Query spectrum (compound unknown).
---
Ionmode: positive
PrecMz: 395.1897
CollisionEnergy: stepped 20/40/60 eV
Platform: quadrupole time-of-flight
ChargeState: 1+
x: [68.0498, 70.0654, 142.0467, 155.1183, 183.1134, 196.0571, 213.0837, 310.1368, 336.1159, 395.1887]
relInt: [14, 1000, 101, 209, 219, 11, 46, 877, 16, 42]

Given [M+H]+, one obtains M = 395.1897 - 1.0073 = 394.1824 Da.
Accurate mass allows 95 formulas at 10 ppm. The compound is C19H24F2N4O3 (+2.0 ppm, 9 rings plus double bonds).
MS2 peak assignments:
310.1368 C15H18F2N3O2+, loss of C4H7NO
213.0837 C10H11F2N2O+, loss of C9H14N2O2
183.1134 C9H15N2O2+, loss of C10H10F2N2O
155.1183 C8H15N2O+, loss of C11H10F2N2O2
142.0467 C7H6F2N+, loss of C12H19N3O3
70.0654 C4H8N+, loss of C15H17F2N3O3; pyrrolinium (proline/pyrrolidine immonium)
Assign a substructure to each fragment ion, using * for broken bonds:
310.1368 *N1CCCC1C(=O)NC1CCN(c2c(F)cccc2F)C1=O
213.0837 *NC1CCN(c2c(F)cccc2F)C1=O
183.1134 *C(=O)C1CCCN1C(=O)NC(C)C
155.1183 *C1CCCN1C(=O)NC(C)C
Solution: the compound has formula C19H24F2N4O3 and SMILES CC(C)NC(=O)N1CCCC1C(=O)NC1CCN(c2c(F)cccc2F)C1=O.
